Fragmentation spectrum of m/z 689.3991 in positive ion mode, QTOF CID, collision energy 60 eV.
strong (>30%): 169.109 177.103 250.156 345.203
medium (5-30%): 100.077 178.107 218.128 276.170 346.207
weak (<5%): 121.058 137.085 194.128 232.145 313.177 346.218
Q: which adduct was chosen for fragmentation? [2M+H]+
Based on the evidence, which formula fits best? C17H24N6O2
Detected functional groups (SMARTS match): amide; methoxy; pyrrolidine; pyrazole
Elucidated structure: COC1CC(c2ncn[nH]2)N(C(=O)c2cc(C3CCCCC3)n[nH]2)C1
